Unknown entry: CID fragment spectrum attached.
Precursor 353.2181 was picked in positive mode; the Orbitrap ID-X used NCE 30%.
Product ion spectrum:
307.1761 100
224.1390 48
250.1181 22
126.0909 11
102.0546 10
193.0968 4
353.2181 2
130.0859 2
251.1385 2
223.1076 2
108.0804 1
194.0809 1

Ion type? [M+H]+
Monoisotopic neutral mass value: 352.2111
Can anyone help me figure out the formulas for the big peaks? 307.1761 C15H23N4O3+; 250.1181 C12H16N3O3+; 224.1390 C11H18N3O2+
List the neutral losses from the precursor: C2H6O (ethanol) to 307.1761
State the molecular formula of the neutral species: C17H28N4O4
Any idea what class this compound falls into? Pyrrolidines
Which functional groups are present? urea, pyrrolidine
Tentative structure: CCOCCCNC(=O)N1CC(c2nc(C)no2)C2(CCOCC2)C1
Which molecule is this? N-(3-ethoxypropyl)-4-(3-methyl-1,2,4-oxadiazol-5-yl)-8-oxa-2-azaspiro[4.5]decane-2-carboxamide
